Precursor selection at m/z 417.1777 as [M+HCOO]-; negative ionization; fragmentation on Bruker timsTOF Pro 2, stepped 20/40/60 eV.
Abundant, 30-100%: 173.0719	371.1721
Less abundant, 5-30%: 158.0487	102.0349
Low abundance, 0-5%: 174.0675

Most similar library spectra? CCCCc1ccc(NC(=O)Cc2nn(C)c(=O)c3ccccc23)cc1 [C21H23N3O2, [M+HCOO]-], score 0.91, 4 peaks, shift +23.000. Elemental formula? C19H24N4O4. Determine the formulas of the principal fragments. 371.1721 C19H23N4O4-; 173.0719 C10H9N2O-; 158.0487 C9H6N2O-. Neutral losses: CH2O2 (formic acid from the adduct) to 371.1721. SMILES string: CCOC(=O)N1CCC(NC(=O)Cc2nn(C)c(=O)c3ccccc23)CC1. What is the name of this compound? ethyl 4-[2-(3-methyl-4-oxo-3,4-dihydrophthalazin-1-yl)acetamido]piperidine-1-carboxylate.
